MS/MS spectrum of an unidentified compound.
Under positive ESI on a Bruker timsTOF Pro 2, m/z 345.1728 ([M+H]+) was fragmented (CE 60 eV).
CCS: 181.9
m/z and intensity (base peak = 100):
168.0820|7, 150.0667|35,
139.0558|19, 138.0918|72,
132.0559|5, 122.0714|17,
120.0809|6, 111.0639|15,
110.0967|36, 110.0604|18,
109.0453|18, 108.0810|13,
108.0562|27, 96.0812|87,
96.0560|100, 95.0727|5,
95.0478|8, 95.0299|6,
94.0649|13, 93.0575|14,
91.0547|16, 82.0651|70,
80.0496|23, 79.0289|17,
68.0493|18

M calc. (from [M+H]+): 345.1728 - 1.0073 = 344.1655 Da
Formula: C18H21FN4O2, +1.9 ppm, RDBE 10 (one of 56 candidates at 10 ppm).
Can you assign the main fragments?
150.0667 C7H8N3O+, loss of C11H14FNO
139.0558 C8H8FO+, loss of C10H14N4O
138.0918 C8H12NO+, loss of C10H10FN3O
110.0967 C7H12N+, loss of C11H10FN3O2
109.0453 C7H6F+, loss of C11H16N4O2; fluorobenzyl
96.0812 C6H10N+, loss of C12H12FN3O2
96.0560 C4H6N3+, loss of C14H16FNO2
82.0651 C5H8N+, loss of C13H14FN3O2
80.0496 C5H6N+, loss of C13H16FN3O2
Substructure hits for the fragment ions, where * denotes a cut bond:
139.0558 *CCOc1ccccc1F
138.0918 *CCN1CCC(C(*)=O)CC1
110.0967 *CCN1CCC(*)CC1
96.0812 *CN1CCC(*)CC1
These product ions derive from O=C(Nc1ncccn1)C1CCN(CCOc2ccccc2F)CC1, molecular formula C18H21FN4O2.
